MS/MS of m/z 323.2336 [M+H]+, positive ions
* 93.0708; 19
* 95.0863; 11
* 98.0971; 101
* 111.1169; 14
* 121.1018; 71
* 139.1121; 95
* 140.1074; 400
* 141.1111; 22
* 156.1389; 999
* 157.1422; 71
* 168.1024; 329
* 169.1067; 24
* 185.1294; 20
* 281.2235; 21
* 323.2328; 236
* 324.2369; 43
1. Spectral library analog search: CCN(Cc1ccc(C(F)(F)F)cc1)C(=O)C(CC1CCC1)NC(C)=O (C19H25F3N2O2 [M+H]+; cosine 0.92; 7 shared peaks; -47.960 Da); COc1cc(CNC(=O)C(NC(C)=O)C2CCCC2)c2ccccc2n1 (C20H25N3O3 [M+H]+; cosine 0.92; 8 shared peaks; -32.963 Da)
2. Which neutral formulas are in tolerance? C18H30N2O3 (+2.1 ppm), C13H31ClN6O (+4.8 ppm), C18H33ClF2 (+7.6 ppm); 15 CHNOPSFCl formulas within 10 ppm
3. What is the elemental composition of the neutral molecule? C18H30N2O3
4. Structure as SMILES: CC(=O)NC(CC1CCC1)C(=O)N1CCC12CCC(CO)CC2
5. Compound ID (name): N-[(2R)-3-cyclobutyl-1-[7-(hydroxymethyl)-1-azaspiro[3.5]nonan-1-yl]-1-oxopropan-2-yl]acetamide
6. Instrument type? Bruker timsTOF Pro 2
7. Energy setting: 20 eV
8. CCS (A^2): 182.3
